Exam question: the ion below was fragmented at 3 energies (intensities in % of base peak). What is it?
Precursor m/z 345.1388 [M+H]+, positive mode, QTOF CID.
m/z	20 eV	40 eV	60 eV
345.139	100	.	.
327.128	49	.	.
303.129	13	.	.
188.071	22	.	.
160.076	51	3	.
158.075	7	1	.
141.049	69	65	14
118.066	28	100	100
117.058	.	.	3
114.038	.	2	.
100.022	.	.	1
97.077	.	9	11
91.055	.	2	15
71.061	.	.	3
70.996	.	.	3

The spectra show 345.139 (C17H21N4O2S+) as the strongest signal at low energy, with 118.066 (C8H8N+) taking its place at high energy.
From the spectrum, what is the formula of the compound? C17H20N4O2S. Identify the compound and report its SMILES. CC(=O)N1c2ccccc2CC1C(=O)NCc1csc(N(C)C)n1.
